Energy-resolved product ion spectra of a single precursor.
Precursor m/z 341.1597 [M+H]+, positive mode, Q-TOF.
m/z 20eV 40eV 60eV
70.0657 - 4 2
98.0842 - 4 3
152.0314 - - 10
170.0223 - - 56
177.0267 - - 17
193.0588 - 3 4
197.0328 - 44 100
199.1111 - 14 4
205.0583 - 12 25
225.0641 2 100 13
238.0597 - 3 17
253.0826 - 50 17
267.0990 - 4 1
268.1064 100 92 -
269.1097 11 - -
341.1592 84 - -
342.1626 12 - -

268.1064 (C13H13F3N3+) dominates at low energy and 197.0328 (C9H4F3N2+) at high energy.
Q: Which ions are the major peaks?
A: 268.1064 C13H13F3N3+, 238.0597 C11H7F3N3+, 225.0641 C11H8F3N2+, 197.0328 C9H4F3N2+, 170.0223 C8H3F3N+
Q: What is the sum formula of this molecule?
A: C16H19F3N4O
Q: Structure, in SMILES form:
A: CCNC(=O)CN1CCN(c2ccc(C#N)cc2C(F)(F)F)CC1
